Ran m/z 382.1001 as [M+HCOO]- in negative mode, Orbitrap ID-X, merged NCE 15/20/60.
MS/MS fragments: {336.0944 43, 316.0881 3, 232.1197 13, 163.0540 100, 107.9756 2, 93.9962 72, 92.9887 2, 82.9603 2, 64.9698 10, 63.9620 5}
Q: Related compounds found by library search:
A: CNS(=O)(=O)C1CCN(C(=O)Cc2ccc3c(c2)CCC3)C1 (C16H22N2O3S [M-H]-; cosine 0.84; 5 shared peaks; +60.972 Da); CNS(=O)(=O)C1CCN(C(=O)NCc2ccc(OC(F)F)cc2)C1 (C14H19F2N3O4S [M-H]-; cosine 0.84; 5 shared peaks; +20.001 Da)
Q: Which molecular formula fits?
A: C11H17F2N5O3S
Q: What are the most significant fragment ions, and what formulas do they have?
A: 336.0944 C11H16F2N5O3S-, 163.0540 C5H11N2O2S-, 93.9962 CH4NO2S-, 64.9698 HO2S-, 63.9620 O2S-
Q: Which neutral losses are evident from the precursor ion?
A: CH2O2 (formic acid from the adduct) to 336.0944
Q: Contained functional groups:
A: sulfonamide, urea, pyrrolidine, pyrazole
Q: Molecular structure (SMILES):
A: n1(C)ncc(NC(=O)N2CCC(S(=O)(=O)NC)C2)c1C(F)F
